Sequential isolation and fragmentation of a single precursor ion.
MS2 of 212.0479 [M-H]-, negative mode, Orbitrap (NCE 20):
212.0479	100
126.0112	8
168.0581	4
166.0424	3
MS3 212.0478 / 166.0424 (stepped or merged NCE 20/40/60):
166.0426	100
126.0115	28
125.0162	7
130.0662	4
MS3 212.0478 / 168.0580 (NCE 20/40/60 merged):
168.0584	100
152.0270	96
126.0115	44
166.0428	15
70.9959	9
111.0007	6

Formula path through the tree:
C10H11ClNO2-, minus CH2O2 gives C9H9ClN-
C10H11ClNO2-, minus CO2 gives C9H11ClN-
What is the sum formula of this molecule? C10H12ClNO2. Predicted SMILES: CC(C)(Nc1ccc(Cl)cc1)C(=O)O.
